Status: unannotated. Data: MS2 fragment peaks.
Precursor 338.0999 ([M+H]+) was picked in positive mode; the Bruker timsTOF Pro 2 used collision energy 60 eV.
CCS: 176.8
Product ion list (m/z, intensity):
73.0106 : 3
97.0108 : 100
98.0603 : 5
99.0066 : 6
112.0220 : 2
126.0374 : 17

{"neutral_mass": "337.0919", "precursor_ion": "C15H20N3O2S2+", "formula": "C15H19N3O2S2", "groups": "amide, tertiary amine, morpholine, thiophene, thiazole", "smiles": "Cc1csc(C2CN(CC(=O)NCc3cccs3)CCO2)n1"}
